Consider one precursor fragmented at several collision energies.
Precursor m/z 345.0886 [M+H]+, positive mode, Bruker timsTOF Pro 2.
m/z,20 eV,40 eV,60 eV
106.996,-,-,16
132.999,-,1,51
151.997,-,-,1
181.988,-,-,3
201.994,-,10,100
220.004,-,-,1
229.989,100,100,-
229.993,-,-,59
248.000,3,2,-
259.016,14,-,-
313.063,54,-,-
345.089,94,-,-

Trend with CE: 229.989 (C9H3F3NOS+) dominant early, 201.994 (C8H3F3NS+) dominant late.
FRAGMENTS	313.063 C14H12F3N2OS+, 259.016 C10H6F3N2OS+, 229.989 C9H3F3NOS+, 201.994 C8H3F3NS+
FORMULA	C15H15F3N2O2S
SMILES	COC1CCCN(C(=O)c2cccc3sc(C(F)(F)F)nc23)C1
